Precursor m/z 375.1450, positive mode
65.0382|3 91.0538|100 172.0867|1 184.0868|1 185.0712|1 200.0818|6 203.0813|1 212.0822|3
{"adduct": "[M+H]+", "neutral_mass": "374.1379", "candidate_formulas": "C21H18N4O3 (-0.4 ppm), C14H24F2O9 (-3.0 ppm), C14H15FN10O2 (+3.7 ppm), C18H24F2O4S (+3.7 ppm); 54 CHNOPSFCl formulas within 5 ppm", "formula": "C21H18N4O3", "fragments": "91.0538 C7H7+", "diagnostic_ions": "91.0538 = benzyl/tropylium", "smiles": "n1cn(CC(=O)OCc2ccccc2)c(=O)c2cnn(-c3ccccc3C)c12", "instrument": "Orbitrap ID-X", "collision_energy": "NCE 60%"}
